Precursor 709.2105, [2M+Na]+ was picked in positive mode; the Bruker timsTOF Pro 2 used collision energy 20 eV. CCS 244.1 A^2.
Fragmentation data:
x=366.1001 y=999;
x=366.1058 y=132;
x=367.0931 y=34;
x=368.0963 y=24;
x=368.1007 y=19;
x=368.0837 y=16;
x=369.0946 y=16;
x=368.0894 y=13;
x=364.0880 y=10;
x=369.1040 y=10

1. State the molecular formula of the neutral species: C16H17N5O2S
